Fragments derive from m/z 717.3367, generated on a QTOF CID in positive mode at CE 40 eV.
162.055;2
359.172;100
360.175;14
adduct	[2M+H]+
formula	C18H22N4O4
fragments	359.172 C18H23N4O4+
rdbe	10
smiles	CN(C(=O)c1cc(C2CC2)[nH]c(=O)c1)C1COCC1Oc1cnn(C)c1
